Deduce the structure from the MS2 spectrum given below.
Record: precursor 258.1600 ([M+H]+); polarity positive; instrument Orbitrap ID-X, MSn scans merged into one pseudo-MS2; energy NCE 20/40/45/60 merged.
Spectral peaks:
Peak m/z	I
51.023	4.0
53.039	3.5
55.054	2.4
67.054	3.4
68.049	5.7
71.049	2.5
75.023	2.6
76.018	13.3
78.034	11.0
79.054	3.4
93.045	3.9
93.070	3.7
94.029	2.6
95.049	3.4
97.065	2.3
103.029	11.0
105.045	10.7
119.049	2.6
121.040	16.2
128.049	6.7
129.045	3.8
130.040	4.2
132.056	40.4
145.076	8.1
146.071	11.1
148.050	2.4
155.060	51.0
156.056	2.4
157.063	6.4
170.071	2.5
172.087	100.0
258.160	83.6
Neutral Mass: 257.1528
Precursor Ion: C15H20N3O+
Formula: C15H19N3O
Rdbe: 8
Smiles: N#Cc1cccnc1N1CCCC1C1CCCOC1
